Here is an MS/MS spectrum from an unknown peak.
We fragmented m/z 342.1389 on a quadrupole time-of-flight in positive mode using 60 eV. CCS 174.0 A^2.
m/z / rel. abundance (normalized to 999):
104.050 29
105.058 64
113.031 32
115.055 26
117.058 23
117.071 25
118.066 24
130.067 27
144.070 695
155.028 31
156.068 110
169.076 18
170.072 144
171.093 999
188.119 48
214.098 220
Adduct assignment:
[M+H]+
Formula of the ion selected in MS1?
C17H20N5OS+
What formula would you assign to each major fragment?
214.098 C12H12N3O+, 188.119 C11H14N3+, 171.093 C11H11N2+, 170.072 C10H8N3+, 156.068 C10H8N2+, 155.028 C6H7N2OS+, 144.070 C9H8N2+, 113.031 C5H7NS+
The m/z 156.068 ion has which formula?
C10H8N2+
Molecular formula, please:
C17H19N5OS
Candidate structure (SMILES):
Cc1ncc(CNC(=O)NC(C)c2cccc(-n3ccnc3)c2)s1
